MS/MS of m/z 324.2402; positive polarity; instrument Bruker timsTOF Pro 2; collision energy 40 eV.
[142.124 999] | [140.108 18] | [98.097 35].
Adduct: [M+H]+
Proposed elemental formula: C16H29N5O2
Which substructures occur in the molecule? amide; alcohol; tertiary amine; piperidine; pyrazole
Any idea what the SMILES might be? Cc1n[nH]c(C)c1NC(=O)CN(C)CC1CCN(CCO)CC1
